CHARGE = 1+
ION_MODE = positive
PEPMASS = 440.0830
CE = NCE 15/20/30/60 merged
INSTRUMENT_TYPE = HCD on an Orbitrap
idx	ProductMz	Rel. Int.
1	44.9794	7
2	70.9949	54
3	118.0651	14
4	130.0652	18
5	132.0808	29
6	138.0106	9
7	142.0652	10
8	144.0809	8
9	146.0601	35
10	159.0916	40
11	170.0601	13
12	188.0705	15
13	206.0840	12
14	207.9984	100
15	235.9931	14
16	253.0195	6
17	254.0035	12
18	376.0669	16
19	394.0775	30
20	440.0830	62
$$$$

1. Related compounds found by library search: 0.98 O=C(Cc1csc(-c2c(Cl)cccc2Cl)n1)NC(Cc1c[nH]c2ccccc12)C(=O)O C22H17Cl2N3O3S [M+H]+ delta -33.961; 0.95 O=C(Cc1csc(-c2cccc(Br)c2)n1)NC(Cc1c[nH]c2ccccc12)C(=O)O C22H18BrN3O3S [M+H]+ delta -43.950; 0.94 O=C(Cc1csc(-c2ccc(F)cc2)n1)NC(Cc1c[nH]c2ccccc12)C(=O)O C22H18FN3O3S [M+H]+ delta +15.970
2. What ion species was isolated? [M+H]+
3. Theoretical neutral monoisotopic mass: 439.0757
4. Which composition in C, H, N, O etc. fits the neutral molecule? C22H18ClN3O3S
5. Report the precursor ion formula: C22H19ClN3O3S+
